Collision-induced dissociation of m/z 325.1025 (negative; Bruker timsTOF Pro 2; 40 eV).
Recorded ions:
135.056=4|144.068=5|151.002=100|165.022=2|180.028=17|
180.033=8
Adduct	[M-H]-
Formula	C15H19FN2O3S
Smiles	COCCC(CO)NC(=O)NCc1cc2cc(F)ccc2s1
Name	1-[(5-fluoro-1-benzothiophen-2-yl)methyl]-3-(1-hydroxy-4-methoxybutan-2-yl)urea
